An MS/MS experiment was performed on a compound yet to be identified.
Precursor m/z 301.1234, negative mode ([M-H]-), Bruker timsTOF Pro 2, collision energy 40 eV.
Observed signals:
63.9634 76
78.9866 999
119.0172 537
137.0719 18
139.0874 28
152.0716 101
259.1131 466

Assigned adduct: [M-H]-. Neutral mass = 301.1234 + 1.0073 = 302.1307 Da.
At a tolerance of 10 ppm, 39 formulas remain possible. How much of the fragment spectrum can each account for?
C12H20FN4O2P -0.4 ppm, 97%
C10H23FN2O5S -1.6 ppm, 93%
C13H22N2O4S +2.1 ppm, 100%
C8H23ClN6O2S +5.0 ppm, 93%
Only C13H22N2O4S explains m/z 63.9634, assigning it to O2S-; C12H20FN4O2P does not.
With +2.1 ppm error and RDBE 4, C13H22N2O4S fits the fragments better than the alternatives.
Top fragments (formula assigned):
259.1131 C11H19N2O3S-, loss of ketene (C2H2O)
152.0716 C8H10NO2-, loss of C5H11NO2S
119.0172 C4H7O2S-, loss of C9H14N2O2
78.9866 CH3O2S-, loss of C12H18N2O2
63.9634 O2S-, loss of C13H21N2O2
Possible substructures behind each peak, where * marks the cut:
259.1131 *N1CCCCC1C(=O)NCC1(S(C)(=O)=O)CC1
152.0716 *C(=O)C1CCCCN1C(C)=O
119.0172 *C1(S(C)(=O)=O)CC1
78.9866 *S(C)(=O)=O
On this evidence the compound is 1-acetyl-N-[(1-methanesulfonylcyclopropyl)methyl]piperidine-2-carboxamide (C13H22N2O4S), SMILES CC(=O)N1CCCCC1C(=O)NCC1(S(C)(=O)=O)CC1.
